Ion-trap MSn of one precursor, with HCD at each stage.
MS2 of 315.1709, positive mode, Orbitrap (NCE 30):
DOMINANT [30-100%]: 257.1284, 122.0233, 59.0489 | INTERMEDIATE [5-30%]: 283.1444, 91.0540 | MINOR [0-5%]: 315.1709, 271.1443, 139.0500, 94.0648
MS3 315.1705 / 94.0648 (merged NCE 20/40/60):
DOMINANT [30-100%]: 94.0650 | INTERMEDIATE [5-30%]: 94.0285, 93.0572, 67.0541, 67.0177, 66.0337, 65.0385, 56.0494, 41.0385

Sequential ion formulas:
C18H23N2O3+, minus C12H15NO3 gives C6H8N+
Q: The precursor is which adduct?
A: [M+H]+
Q: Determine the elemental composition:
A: C18H22N2O3
Q: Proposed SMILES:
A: COCCOc1cc(C(=O)NCCCc2ccccc2)ccn1
